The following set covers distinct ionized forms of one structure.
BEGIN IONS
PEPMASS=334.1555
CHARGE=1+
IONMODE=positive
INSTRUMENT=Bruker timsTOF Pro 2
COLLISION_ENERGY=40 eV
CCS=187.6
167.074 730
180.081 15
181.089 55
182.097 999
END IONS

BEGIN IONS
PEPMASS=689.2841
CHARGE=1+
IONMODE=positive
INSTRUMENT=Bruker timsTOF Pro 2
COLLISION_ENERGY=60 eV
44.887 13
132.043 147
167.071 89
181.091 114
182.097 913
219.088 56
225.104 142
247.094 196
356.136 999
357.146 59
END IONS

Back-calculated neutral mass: 333.1482 from 334.1555 as [M+H]+; 333.1474 from 689.2841 as [2M+Na]+.
Q: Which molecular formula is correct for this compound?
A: C20H19N3O2
Q: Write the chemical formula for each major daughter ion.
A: from the [2M+Na]+ precursor, 356.136 C20H19N3NaO2+, 225.104 C14H13N2O+, 182.097 C13H12N+, 132.043 C6H7NNaO+
Q: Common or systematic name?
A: 5-cyclopropyl-N-[(3-methylphenyl)(pyridin-2-yl)methyl]-1,2-oxazole-3-carboxamide
Q: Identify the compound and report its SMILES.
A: Cc1cccc(C(NC(=O)c2cc(C3CC3)on2)c2ccccn2)c1
